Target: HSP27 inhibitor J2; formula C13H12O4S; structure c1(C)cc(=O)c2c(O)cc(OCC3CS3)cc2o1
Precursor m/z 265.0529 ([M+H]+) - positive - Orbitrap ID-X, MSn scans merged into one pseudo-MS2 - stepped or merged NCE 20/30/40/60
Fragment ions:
+++ (> 30 %):
44.979 [CHS+], 73.010 [C3H5S+], 265.054 [C13H13O4S+]
++ (5–30 %):
193.050 [C10H9O4+], 205.050 [C11H9O4+], 223.006, 231.066 [C13H11O4+]
+ (≤ 5 %):
79.018
